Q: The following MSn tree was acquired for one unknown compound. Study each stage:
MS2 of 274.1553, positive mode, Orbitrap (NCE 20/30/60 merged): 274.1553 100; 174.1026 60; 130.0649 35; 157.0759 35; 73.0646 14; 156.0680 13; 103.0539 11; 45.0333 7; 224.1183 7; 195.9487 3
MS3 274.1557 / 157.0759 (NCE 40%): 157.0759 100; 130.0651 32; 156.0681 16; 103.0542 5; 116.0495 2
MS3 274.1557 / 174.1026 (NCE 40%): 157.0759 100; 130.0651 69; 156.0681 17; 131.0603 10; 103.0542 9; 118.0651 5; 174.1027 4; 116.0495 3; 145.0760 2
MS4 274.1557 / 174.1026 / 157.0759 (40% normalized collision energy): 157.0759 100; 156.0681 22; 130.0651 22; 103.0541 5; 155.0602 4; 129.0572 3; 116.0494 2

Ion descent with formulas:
C15H20N3O2+, minus C5H11NO2 gives C10H9N2+
C15H20N3O2+, minus C5H8O2 gives C10H12N3+, minus H3N gives C10H9N2+
{"adduct": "[M+H]+", "formula": "C15H19N3O2", "smiles": "COCC(C)C(=O)NCc1ccccc1-n1ccnc1"}
